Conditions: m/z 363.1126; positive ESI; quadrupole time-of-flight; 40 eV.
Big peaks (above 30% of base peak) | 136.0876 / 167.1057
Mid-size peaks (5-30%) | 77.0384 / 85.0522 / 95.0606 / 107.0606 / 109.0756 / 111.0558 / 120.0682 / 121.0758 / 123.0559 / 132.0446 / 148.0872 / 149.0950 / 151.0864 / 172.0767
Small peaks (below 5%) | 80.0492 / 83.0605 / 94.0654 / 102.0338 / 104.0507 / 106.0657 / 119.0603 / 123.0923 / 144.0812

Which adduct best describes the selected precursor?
[M+H]+
Chemical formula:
C16H18N4O4S
Write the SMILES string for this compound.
Cn1cc(C2OCCC2NS(=O)(=O)Cc2noc3ccccc23)cn1
